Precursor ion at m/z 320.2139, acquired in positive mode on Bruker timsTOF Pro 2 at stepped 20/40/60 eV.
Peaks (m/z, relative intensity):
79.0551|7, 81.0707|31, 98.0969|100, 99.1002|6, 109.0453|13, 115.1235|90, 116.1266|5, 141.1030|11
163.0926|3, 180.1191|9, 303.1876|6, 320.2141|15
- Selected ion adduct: [M+H]+
- Give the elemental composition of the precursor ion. C18H27FN3O+
- Can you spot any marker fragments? 109.0453 = fluorobenzyl
- Best-fit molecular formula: C18H26FN3O
- IHD? 7
- Title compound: rac-1-[(1R,2R)-2-aminocyclohexyl]-3-[3-(3-fluorophenyl)cyclopentyl]urea
- What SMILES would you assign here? O=C(NC1CCC(c2cccc(F)c2)C1)NC1CCCCC1N
